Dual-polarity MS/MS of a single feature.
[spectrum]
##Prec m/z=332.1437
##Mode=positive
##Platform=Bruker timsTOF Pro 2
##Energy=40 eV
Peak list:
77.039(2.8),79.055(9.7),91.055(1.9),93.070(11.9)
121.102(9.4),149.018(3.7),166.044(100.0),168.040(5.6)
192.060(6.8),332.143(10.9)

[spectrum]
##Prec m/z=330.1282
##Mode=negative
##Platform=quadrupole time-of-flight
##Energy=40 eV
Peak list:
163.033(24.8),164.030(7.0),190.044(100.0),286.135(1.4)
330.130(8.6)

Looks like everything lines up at 331.1364 from 332.1437 as [M+H]+, 331.1355 from 330.1282 as [M-H]- neutral.
- Candidate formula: C17H21N3O2S
- Give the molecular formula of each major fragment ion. from the [M+H]+ precursor, 192.060 C9H10N3S+; 166.044 C7H8N3S+; 121.102 C9H13+; 93.070 C7H9+; 79.055 C6H7+
- Propose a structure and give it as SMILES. C1CC(C(=O)O)CCC12CC(Nc1ncnc3scc(C)c13)C2
